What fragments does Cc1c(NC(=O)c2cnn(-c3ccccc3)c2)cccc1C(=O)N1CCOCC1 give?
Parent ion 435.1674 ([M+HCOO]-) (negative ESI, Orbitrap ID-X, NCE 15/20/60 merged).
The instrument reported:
44.9977/2
50.0031/46 C3N-
92.0501/19
116.0501/6 C8H6N-
143.0609/52 C9H7N2-
150.0555/9
389.1619/100 C22H21N4O3-
